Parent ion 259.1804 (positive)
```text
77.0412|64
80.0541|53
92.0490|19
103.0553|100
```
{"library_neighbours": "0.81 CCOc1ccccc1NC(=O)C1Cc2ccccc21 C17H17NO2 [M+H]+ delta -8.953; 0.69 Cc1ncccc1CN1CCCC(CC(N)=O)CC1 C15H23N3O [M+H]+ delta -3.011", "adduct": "[M+H-H2O]+", "formula": "C16H24N2O2", "fragments": "103.0553 C8H7+, 92.0490 C6H6N+", "smiles": "CCC1(CNC(=O)NCc2cccc(CO)c2)CCC1", "name": "3-[(1-ethylcyclobutyl)methyl]-1-{[3-(hydroxymethyl)phenyl]methyl}urea", "instrument": "Bruker timsTOF Pro 2", "collision_energy": "60 eV", "ccs": "168.8"}
